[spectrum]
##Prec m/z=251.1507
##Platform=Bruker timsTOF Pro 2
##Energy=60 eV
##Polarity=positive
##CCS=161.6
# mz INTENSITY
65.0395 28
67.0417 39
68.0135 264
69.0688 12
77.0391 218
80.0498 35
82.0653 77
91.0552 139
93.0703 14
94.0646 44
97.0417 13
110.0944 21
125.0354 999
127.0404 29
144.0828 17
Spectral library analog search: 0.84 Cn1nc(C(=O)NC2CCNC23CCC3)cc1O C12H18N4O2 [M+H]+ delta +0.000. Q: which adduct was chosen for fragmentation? [M+H]+. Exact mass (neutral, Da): 250.1430. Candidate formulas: C12H18N4O2 (+1.8 ppm), C9H19FN4O3 (-2.8 ppm), C12H26OS2 (+3.7 ppm); 7 CHNOPSFCl formulas within 10 ppm. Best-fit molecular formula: C12H18N4O2. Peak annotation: 125.0354 C5H5N2O2+, 91.0552 C7H7+, 82.0653 C5H8N+, 77.0391 C6H5+, 68.0135 C3H2NO+. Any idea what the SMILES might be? c1(C(=O)NC2CC(N)C23CCC3)cc(O)n(C)n1.
